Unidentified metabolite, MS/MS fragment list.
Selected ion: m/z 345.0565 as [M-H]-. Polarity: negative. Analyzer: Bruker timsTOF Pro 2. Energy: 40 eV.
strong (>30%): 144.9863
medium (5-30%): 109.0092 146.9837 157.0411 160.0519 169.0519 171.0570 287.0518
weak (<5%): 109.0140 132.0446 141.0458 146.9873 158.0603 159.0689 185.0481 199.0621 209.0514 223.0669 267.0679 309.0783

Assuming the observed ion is [M-H]-, M is 345.0565 + 1.0073 = 346.0638 Da.
Formula: C16H12ClFN4O2, +1.4 ppm, RDBE 12 (one of 119 candidates at 10 ppm).
Main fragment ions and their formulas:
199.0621 C10H7N4O-, loss of C6H4ClFO
169.0519 C9H5N4-, loss of C7H6ClFO2
144.9863 C6H3ClFO-, loss of C10H8N4O
109.0092 C6H2FO-, loss of C10H9ClN4O
Our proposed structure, O=C(COc1ccc(F)cc1Cl)Nc1ccc(-c2nnc[nH]2)cc1, matches the formula C16H12ClFN4O2.
